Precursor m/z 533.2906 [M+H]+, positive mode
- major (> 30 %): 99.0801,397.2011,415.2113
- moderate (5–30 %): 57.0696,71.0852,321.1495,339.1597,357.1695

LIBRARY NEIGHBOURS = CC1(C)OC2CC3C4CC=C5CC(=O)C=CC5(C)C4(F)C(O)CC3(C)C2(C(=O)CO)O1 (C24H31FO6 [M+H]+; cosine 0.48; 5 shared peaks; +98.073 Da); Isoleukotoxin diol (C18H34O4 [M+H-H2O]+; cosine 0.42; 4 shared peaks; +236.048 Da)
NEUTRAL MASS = 532.2836
FORMULA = C30H41FO7
FRAGMENTS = 415.2113 C24H31O6+, 397.2011 C24H29O5+, 357.1695 C21H25O5+, 339.1597 C18H24FO5+, 321.1495 C18H22FO4+, 99.0801 C6H11O+, 71.0852 C5H11+, 57.0696 C4H9+
DIAGNOSTIC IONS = 57.0696 = butyl cation
RDBE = 10
CLASS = Pregnane steroids
NAME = Triamcinolone hexacetonide
SMILES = C12(C)CC(O)C3(F)C(CCC4=CC(=O)C=CC43C)C1CC1OC(C)(C)OC12C(=O)COC(=O)CC(C)(C)C
INSTRUMENT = Orbitrap ID-X
COLLISION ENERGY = NCE 15
